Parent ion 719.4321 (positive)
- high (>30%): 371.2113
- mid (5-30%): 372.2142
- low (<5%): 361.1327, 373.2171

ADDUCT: [2M+Na]+
FORMULA: C20H29FN2O2
INSTRUMENT: Bruker timsTOF Pro 2
COLLISION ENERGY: 20 eV
CCS: 262.5
